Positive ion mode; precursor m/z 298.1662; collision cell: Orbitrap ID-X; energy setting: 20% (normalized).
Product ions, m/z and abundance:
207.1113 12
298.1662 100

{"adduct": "[M+H]+", "neutral_mass": "297.1590", "formula": "C16H19N5O", "smiles": "Cn1ncc(-c2noc(C(C)(C)Cc3ccccc3)n2)c1N"}
